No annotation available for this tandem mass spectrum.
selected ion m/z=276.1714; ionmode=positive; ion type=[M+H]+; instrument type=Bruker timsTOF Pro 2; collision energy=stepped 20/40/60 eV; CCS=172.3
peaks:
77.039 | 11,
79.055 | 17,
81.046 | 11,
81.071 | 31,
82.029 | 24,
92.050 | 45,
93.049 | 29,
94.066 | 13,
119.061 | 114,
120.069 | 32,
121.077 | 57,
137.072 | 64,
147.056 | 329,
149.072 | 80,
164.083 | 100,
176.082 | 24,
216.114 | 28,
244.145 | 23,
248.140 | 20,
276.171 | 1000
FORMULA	C15H21N3O2
GROUPS	amide; methoxy; pyrimidine
SMILES	COCC1(CNC(=O)c2cnc(C3CC3)nc2)CCC1
